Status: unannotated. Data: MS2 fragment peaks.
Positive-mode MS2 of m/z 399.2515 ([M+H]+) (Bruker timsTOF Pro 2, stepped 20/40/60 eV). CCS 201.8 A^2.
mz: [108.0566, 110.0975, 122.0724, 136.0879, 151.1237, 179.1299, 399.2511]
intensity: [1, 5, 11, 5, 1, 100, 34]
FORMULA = C21H30N6O2
SMILES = CCc1ccccc1NC(=O)CN(C)C(=O)C(C)N1CCC(c2nnc[nH]2)CC1
